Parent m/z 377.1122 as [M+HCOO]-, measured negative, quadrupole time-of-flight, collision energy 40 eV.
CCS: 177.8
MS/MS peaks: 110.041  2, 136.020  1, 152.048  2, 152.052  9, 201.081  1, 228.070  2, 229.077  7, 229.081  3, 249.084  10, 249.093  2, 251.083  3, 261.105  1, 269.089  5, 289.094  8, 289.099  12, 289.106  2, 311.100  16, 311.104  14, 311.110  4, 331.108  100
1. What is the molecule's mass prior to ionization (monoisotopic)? 332.1148
2. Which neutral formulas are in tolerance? C15H16F4N2O2 (-2.4 ppm), C10H25ClN4O2S2 (+9.8 ppm), C16H17FN4OS (+9.9 ppm); 75 CHNOPSFCl formulas within 10 ppm
3. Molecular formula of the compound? C15H16F4N2O2
4. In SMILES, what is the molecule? CC(=O)Nc1ccc(F)c(C(=O)N2CCCC(C(F)(F)F)C2)c1
